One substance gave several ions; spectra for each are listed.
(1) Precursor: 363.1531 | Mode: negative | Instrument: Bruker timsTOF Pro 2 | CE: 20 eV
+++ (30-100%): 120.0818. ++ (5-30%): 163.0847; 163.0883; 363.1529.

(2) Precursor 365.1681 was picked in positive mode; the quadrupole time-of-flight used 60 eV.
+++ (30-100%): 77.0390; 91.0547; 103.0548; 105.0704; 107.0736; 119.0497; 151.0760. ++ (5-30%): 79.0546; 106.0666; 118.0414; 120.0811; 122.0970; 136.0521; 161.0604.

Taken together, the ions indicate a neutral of 364.1604 from 363.1531 as [M-H]-; 364.1608 from 365.1681 as [M+H]+.
Question: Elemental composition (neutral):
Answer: C19H22F2N2O3
Question: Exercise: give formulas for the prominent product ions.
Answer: from the [M+H]+ precursor, 105.0704 C8H9+; 103.0548 C8H7+; 91.0547 C7H7+; 79.0546 C6H7+; 77.0390 C6H5+
Question: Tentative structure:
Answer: COc1cc(CCNC(=O)Nc2ccc(C)cc2C)ccc1OC(F)F
Question: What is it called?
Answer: 3-{2-[4-(difluoromethoxy)-3-methoxyphenyl]ethyl}-1-(2,4-dimethylphenyl)urea
